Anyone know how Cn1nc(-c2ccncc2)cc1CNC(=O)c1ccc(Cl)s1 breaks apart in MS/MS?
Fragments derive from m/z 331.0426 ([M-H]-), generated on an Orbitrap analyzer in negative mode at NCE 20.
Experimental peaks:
**s above 30% of base peak** 116.956 [C4H2ClS-] / 158.072 [C9H8N3-] / 331.042 [C15H12ClN4OS-]
**m 5-30%** 213.077 [C11H9N4O-] / 295.065 [C15H11N4OS-]
**w below 5%** 80.980 [C4HS-] / 202.061
